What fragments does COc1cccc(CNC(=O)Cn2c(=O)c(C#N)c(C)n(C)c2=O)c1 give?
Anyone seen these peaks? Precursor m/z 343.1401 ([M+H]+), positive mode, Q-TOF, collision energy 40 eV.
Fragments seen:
Peak m/z	intensity [%]	label
178.0617	36	C8H8N3O2+
134.0713	2	C7H8N3+
121.0654	100	C8H9O+
106.0403	5	C5H4N3+
91.0549	18	C7H7+
80.0142	3
77.0395	8	C6H5+
CCS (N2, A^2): 184.3
